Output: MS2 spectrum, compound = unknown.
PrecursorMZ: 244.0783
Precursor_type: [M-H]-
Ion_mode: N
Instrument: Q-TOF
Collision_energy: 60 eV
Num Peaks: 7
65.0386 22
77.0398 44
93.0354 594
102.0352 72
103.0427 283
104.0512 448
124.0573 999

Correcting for [M-H]-, the parent compound comes out at 244.0783 + 1.0073 = 245.0856 Da.
Within 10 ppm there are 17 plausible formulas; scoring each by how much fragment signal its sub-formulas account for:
C7H12FN7S -1.3 ppm, 100%
C14H12FNO2 +1.5 ppm, 100%
C11H13F2NO3 -3.2 ppm, 100%
C9H13ClFN5 +5.0 ppm, 100%
C7H9F2N7O +7.8 ppm, 100%
Candidates C14H12FNO2 and C7H12FN7S explain the spectrum equally; C14H12FNO2 is correct (+1.5 ppm, RDBE 9).
Working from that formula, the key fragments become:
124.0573 C7H7FN-, loss of C7H4O2
103.0427 C7H5N-, loss of C7H6FO2
102.0352 C7H4N-, loss of C7H7FO2
77.0398 C6H5-, loss of C8H6FNO2
Parts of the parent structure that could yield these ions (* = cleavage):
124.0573 *Nc1ccc(C)c(F)c1
103.0427 *Nc1ccc(C)c(*)c1
102.0352 *Nc1ccc(C)c(*)c1
77.0398 *c1ccccc1*
All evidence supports C14H12FNO2 with the connectivity Cc1ccc(NC(=O)c2ccccc2O)cc1F.
